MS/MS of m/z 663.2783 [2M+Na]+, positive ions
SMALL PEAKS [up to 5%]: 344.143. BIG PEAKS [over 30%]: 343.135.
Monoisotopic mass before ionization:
320.1449
Neutral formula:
C16H18F2N4O
Instrument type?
Bruker timsTOF Pro 2
Collision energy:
40 eV
Collision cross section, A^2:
273.0
